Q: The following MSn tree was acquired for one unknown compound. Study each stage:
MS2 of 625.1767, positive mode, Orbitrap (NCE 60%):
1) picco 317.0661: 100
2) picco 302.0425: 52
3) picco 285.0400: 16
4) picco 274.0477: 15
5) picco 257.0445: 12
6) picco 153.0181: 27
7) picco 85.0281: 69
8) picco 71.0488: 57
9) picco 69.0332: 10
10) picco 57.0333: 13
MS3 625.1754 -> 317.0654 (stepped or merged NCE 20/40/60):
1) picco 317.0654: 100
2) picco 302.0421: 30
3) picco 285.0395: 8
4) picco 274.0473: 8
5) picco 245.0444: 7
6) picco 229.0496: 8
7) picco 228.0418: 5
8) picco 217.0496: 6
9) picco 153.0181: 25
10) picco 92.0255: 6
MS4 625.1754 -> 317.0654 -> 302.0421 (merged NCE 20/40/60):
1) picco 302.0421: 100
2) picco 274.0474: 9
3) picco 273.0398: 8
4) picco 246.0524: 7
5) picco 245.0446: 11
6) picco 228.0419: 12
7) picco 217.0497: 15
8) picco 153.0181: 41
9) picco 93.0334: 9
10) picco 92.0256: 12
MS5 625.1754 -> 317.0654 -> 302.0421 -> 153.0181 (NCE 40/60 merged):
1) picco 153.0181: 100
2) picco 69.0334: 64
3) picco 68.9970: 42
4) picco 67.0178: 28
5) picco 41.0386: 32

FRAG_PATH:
C28H33O16+ -(C12H20O9)-> C16H13O7+ -(CH3)-> C15H10O7+ -(C8H5O3)-> C7H5O4+
Adduct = [M+H]+
Formula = C28H32O16
Np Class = Shikimates and Phenylpropanoids; Flavonoids
Smiles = C1(OCC2OC(Oc3c(-c4ccc(O)c(OC)c4)oc4cc(O)cc(O)c4c3=O)C(O)C(O)C2O)OC(C)C(O)C(O)C1O
Name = Narcissoside
